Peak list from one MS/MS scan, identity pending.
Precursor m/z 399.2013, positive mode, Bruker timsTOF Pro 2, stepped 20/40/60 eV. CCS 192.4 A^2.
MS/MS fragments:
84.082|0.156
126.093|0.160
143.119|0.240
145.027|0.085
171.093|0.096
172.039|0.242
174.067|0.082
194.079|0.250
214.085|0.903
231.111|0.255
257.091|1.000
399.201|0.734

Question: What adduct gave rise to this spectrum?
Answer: [M+H]+
Question: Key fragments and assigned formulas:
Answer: 257.091 C12H12F3N2O+, 231.111 C11H14F3N2+, 143.119 C7H15N2O+, 126.093 C7H12NO+, 84.082 C5H10N+
Question: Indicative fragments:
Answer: 84.082 = tetrahydropyridinium (piperidine type)
Question: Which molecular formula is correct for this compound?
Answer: C19H25F3N4O2
Question: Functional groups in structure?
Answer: amide; aniline nitrogen; urea; benzene ring; piperidine; pyrrolidine; trifluoromethyl
Question: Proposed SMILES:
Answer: CC(=O)N1CCC(NC(=O)NC2CCN(c3ccccc3C(F)(F)F)C2)CC1
